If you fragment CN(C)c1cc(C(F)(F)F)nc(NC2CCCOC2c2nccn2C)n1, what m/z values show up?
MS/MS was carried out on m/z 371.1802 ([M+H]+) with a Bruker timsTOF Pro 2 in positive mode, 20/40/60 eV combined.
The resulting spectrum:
95.061 → 0.13 = C5H7N2+, 96.068 → 0.20, 97.076 → 0.06 = C5H9N2+, 123.056 → 0.07 = C6H7N2O+, 137.071 → 0.43 = C7H9N2O+, 165.103 → 0.90 = C9H13N2O+, 207.085 → 0.12 = C7H10F3N4+, 371.181 → 1.00 = C16H22F3N6O+
